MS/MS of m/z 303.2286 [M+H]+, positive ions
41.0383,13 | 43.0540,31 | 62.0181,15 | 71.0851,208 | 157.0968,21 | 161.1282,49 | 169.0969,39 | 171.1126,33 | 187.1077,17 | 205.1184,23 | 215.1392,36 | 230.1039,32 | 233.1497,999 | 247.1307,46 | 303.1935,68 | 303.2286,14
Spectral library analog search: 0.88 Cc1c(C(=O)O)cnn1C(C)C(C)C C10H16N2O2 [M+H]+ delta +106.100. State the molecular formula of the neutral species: C15H30N2O4. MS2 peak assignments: 233.1497 C10H21N2O4+; 215.1392 C10H19N2O3+; 171.1126 C8H15N2O2+; 169.0969 C8H13N2O2+; 161.1282 C7H17N2O2+; 71.0851 C5H11+; 43.0540 C3H7+. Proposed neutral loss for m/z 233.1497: C5H10. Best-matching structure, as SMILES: CCOC(=O)N1CCN(CC(O)COC(C)(C)CC)CC1. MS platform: Orbitrap ID-X. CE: 30% (normalized).
